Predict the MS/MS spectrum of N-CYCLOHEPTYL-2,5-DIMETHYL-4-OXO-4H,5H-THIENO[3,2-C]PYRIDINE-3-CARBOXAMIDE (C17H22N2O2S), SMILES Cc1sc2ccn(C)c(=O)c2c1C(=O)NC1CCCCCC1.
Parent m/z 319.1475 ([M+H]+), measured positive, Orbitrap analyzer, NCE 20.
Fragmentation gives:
high (above 30% of base peak): 205.043 [C10H9N2OS+] / 319.147 [C17H23N2O2S+]
mid (5-30%): 206.027 [C10H8NO2S+] / 223.053 [C10H11N2O2S+] / 224.038
low (below 5%): 162.973
